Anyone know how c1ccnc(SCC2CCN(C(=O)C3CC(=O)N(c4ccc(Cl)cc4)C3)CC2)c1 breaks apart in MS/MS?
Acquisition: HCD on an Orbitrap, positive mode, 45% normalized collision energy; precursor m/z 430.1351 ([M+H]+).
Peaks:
- (98.0963 100.0)
- (140.0261 78.3)
- (291.1163 75.8)
- (112.0214 31.1)
- (81.0697 25.8)
- (192.0841 15.7)
- (152.1069 13.6)
- (100.0392 13.5)
- (124.0214 12.4)
- (180.1020 12.0)
- (194.0366 3.3)
- (319.1208 3.1)
- (263.1214 2.7)
